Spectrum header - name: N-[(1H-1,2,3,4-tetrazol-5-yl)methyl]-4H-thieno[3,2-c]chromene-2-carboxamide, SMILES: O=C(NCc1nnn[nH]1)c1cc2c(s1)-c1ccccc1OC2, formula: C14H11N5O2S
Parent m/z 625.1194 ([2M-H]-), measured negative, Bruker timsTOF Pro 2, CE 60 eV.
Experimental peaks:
- MAJOR (> 30 %): 124.026 [C3H2N5O-] / 269.039
- MODERATE (5–30 %): 230.028 [C12H8NO2S-]
CCS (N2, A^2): 229.7
